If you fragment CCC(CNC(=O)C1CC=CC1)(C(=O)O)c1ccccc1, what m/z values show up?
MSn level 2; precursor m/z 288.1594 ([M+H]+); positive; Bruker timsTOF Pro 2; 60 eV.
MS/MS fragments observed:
77.039  3 C6H5+, 79.056  5 C6H7+, 91.055  100 C7H7+
106.066  10 C7H8N+, 115.055  9 C9H7+, 116.063  12 C9H8+
118.066  8 C8H8N+, 119.074  17 C8H9N+, 128.063  4 C10H8+
129.071  8 C10H9+, 131.087  12 C10H11+, 148.113  8 C10H14N+
Collision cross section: 162.8
